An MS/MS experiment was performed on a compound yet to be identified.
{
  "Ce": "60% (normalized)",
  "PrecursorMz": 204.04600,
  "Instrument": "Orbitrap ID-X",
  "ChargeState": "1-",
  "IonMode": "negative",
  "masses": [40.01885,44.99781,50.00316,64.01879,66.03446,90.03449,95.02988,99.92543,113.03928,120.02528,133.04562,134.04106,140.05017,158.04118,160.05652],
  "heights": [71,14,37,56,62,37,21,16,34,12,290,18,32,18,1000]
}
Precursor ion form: [M-H]-
What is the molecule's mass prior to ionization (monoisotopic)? 205.0539
What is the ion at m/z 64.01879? C4H2N-
What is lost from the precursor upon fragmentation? CO2 (carbon dioxide) to 160.05652
What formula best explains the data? C11H8FNO2
Which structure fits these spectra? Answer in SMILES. O=C(O)c1c[nH]cc1-c1ccc(F)cc1
Which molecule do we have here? 4-(4-fluorophenyl)-1H-pyrrole-3-carboxylic acid
